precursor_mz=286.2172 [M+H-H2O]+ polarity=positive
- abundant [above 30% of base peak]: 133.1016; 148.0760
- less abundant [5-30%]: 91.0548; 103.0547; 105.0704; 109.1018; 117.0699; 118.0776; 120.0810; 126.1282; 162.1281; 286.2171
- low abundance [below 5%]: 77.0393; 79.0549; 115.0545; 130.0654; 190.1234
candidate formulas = C12H29N7S (-0.1 ppm), C19H29NO2 (+2.2 ppm), C14H30ClN5 (+5.0 ppm), C14H27F2N5 (-9.8 ppm); 7 CHNOPSFCl formulas within 10 ppm
formula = C19H29NO2
smiles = CC(C)c1cccc(CC(=O)NCC2(O)CCCC2(C)C)c1
instrument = Bruker timsTOF Pro 2
collision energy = 20/40/60 eV combined
ccs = 178.8
